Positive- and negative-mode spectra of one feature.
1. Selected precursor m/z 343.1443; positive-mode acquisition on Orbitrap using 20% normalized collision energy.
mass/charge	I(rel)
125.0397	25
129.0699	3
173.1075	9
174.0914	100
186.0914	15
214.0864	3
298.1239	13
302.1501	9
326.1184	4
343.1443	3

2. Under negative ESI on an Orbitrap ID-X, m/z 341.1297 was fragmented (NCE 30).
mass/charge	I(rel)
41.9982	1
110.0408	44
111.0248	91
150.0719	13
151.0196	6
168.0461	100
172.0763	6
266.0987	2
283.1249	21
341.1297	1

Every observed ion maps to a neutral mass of 342.1370 from 343.1443 as [M+H]+, 342.1370 from 341.1297 as [M-H]-.
Suggest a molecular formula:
C19H19FN2O3
Which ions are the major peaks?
from the [M+H]+ precursor, 298.1239 C18H17FNO2+, 186.0914 C12H12NO+, 174.0914 C11H12NO+, 173.1075 C11H13N2+, 125.0397 C7H6FO+
Connectivity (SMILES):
O=C(COc1ccc(F)cc1)NC1CCC(=O)NC1c1ccccc1
